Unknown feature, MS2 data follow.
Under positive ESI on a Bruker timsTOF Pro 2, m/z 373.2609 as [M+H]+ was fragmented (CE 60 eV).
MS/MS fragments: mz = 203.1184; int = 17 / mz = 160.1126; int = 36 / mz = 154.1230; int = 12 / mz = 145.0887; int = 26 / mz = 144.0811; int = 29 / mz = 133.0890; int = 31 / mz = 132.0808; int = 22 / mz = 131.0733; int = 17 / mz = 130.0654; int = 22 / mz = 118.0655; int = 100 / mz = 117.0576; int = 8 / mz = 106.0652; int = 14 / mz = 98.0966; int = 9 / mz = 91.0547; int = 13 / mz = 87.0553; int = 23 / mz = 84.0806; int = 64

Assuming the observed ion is [M+H]+, M is 373.2609 - 1.0073 = 372.2536 Da.
Candidates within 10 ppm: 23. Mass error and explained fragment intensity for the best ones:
C14H32N10S +1.1 ppm, 77%
C21H32N4O2 +2.9 ppm, 100%
C16H30F2N8 -6.8 ppm, 77%
C14H29FN10O +7.1 ppm, 85%
C26H32N2 -7.9 ppm, 88%
Second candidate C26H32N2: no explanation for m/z 87.0553. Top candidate C21H32N4O2: C3H7N2O+.
Record: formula C21H32N4O2; mass accuracy +2.9 ppm; RDBE 8; chosen by fragment support.
Explaining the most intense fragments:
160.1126 C11H14N+, loss of C10H19N3O2
145.0887 C10H11N+, loss of C11H22N3O2
144.0811 C10H10N+, loss of C11H23N3O2
133.0890 C9H11N+, loss of C12H22N3O2
118.0655 C8H8N+, loss of C13H25N3O2
87.0553 C3H7N2O+, loss of C18H26N2O
84.0806 C5H10N+, loss of C16H23N3O2; tetrahydropyridinium (piperidine type)
Fragmentation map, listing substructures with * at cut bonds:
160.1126 *CCN1c2ccccc2CC1C
145.0887 *CN1c2ccccc2CC1C
144.0811 *CN1c2ccccc2CC1C
133.0890 *N1c2ccccc2CC1C
Final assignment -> 3-[2-(2-methyl-2,3-dihydro-1H-indol-1-yl)ethyl]-1-[1-(2-methylpropanoyl)piperidin-4-yl]urea, C21H32N4O2, C(=O)(NCCN1c2ccccc2CC1C)NC1CCN(C(=O)C(C)C)CC1
